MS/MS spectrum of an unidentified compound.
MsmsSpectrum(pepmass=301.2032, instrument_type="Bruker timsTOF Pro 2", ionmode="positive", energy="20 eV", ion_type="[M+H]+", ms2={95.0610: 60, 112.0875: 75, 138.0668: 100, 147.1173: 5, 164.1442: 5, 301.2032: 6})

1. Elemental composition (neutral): C17H24N4O
2. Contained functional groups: urea, benzene ring, imidazole
3. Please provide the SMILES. Cc1cc(C)cc(CC(C)NC(=O)NCc2nccn2C)c1
